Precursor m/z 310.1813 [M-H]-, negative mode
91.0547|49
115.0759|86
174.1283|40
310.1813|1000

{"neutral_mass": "311.1885", "candidate_formulas": "C20H25NO2 (+0.2 ppm), C12H29N3O4S (+2.2 ppm), C15H25F4NO (+4.3 ppm); 11 CHNOPSFCl formulas within 5 ppm", "formula": "C20H25NO2", "fragments": "174.1283 C12H16N-; 115.0759 C6H11O2-; 91.0547 C7H7-", "smiles": "OC(=O)C(CC(C)C)N(Cc1ccccc1)Cc1ccccc1", "name": "N,N-dibenzylleucine", "instrument": "Orbitrap ID-X", "collision_energy": "20% (normalized)"}
